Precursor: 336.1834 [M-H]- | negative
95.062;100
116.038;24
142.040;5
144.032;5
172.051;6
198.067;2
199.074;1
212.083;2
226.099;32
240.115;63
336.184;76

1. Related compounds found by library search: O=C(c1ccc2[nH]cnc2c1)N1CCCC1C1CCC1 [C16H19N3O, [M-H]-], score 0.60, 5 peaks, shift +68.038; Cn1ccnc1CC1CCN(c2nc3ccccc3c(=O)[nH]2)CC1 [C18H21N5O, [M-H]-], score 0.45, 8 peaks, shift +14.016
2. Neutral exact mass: 337.1903
3. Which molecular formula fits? C19H23N5O
4. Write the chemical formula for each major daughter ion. 240.115 C14H14N3O-, 226.099 C13H12N3O-, 172.051 C9H6N3O-, 142.040 C8H4N3-, 116.038 C7H4N2-, 95.062 C5H7N2-
5. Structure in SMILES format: Cc1cc(C)n(CC2CCCCN2C(=O)c2ccc3[nH]cnc3c2)n1
6. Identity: 5-{2-[(3,5-dimethyl-1H-pyrazol-1-yl)methyl]piperidine-1-carbonyl}-1H-1,3-benzodiazole
7. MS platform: Bruker timsTOF Pro 2
8. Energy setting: 40 eV
9. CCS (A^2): 183.5
